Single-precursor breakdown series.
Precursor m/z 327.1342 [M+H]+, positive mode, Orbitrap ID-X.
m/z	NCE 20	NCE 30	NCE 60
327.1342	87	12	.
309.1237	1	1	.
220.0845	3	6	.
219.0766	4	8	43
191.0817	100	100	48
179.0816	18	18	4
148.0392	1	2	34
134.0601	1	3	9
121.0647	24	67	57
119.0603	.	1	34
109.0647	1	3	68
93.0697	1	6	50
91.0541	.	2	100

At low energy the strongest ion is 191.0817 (C10H11N2O2+), but at high energy 91.0541 (C7H7+) outgrows it.
{"fragments": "219.0766 C11H11N2O3+; 191.0817 C10H11N2O2+; 179.0816 C9H11N2O2+; 148.0392 C8H6NO2+; 121.0647 C8H9O+; 119.0603 C7H7N2+; 109.0647 C7H9O+; 93.0697 C7H9+", "formula": "C18H18N2O4", "smiles": "O=C(COc1cccc(C)c1)Nc1ccc2c(c1)C(=O)NCCO2"}
